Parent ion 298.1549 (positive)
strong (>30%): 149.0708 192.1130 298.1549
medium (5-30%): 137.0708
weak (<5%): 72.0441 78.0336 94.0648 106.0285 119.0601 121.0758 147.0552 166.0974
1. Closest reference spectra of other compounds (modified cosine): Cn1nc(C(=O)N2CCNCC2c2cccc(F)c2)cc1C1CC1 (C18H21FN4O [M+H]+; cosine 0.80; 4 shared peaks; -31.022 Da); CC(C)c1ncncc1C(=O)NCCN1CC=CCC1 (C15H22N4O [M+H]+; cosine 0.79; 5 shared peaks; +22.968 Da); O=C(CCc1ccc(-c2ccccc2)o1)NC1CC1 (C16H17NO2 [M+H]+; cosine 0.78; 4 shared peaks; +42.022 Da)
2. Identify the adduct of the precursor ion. [M+H]+
3. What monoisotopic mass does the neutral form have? 297.1477
4. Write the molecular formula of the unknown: C17H19N3O2
5. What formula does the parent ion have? C17H20N3O2+
6. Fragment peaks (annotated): 192.1130 C10H14N3O+; 149.0708 C8H9N2O+; 147.0552 C8H7N2O+; 137.0708 C7H9N2O+; 121.0758 C7H9N2+; 119.0601 C7H7N2+; 106.0285 C6H4NO+; 72.0441 C3H6NO+
7. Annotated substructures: amide, benzene ring, pyridine
8. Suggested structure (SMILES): CN(C)C(=O)c1ccc(N2CCOc3ccccc3C2)nc1
9. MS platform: Orbitrap ID-X
10. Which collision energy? NCE 20/30/60 merged
